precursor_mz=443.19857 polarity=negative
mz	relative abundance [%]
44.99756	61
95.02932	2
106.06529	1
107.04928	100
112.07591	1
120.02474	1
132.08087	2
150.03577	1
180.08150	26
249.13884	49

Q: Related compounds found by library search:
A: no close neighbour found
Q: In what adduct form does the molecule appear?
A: [M+HCOO]-
Q: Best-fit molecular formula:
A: C23H27FN2O3
Q: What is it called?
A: N-[(3-FLUOROPHENYL)METHYL]-3-METHYL-1-[2-(3-METHYLPHENOXY)ACETYL]PIPERIDINE-3-CARBOXAMIDE
Q: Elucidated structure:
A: Cc1cccc(OCC(=O)N2CCCC(C)(C(=O)NCc3cccc(F)c3)C2)c1
Q: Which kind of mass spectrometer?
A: Orbitrap ID-X
Q: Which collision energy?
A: 60% (normalized)
